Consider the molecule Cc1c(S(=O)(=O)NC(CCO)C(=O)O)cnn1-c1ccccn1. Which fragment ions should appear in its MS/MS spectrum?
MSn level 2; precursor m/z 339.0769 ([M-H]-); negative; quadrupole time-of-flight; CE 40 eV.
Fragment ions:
117.046 20
118.043 3
132.056 6
158.072 100
196.018 11
222.034 9
237.046 43
263.061 2
